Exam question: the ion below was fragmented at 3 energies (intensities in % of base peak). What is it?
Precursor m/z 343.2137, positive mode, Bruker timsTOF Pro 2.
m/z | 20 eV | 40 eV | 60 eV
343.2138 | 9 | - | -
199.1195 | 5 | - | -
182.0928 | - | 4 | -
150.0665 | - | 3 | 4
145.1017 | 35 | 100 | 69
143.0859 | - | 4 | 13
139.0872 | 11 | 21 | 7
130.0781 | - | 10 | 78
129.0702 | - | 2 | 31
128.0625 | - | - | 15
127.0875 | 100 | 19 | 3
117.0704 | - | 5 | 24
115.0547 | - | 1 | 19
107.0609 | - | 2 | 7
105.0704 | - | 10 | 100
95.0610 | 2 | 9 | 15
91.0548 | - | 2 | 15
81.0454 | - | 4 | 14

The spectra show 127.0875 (C6H11N2O+) as the strongest signal at low energy, with 105.0704 (C8H9+) taking its place at high energy.
Give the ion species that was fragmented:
[M+H]+
What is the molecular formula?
C19H26N4O2
Give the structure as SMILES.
C(=O)(NCc1cnn(CCOC)c1)NC1c2cc(C)ccc2CC1C
